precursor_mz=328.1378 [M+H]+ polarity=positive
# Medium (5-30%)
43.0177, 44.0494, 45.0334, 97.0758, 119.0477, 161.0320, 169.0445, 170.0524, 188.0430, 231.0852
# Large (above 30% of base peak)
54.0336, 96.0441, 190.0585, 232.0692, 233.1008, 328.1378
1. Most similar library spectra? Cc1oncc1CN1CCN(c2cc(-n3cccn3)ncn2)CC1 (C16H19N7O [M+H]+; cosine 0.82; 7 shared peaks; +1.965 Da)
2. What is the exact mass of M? 327.1307
3. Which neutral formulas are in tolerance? C14H16F3N5O (-0.5 ppm), C13H27Cl2N3S (+0.8 ppm), C12H21N7S2 (+1.6 ppm), C17H15F2N5 (+3.0 ppm); 21 CHNOPSFCl formulas within 5 ppm
4. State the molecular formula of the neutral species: C14H16F3N5O
5. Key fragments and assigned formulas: 233.1008 C9H12F3N4+; 190.0585 C7H7F3N3+; 96.0441 C5H6NO+
6. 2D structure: Cc1oncc1CN1CCN(c2nccc(C(F)(F)F)n2)CC1
7. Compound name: 2-{4-[(5-methyl-1,2-oxazol-4-yl)methyl]piperazin-1-yl}-4-(trifluoromethyl)pyrimidine
8. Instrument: Orbitrap ID-X, MSn scans merged into one pseudo-MS2
9. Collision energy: NCE 20/30/40/60 merged
